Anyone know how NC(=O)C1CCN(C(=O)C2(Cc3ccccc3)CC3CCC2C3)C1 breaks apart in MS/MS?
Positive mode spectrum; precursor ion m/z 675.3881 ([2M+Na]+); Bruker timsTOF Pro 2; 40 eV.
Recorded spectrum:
small [≤ 5 %]	158.0961 [C11H12N+], 177.1039 [C10H13N2O+], 345.1574
medium [5–30 %]	185.1336 [C14H17+]
large [> 30 %]	349.1883 [C20H26N2NaO2+]
CCS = 248.7
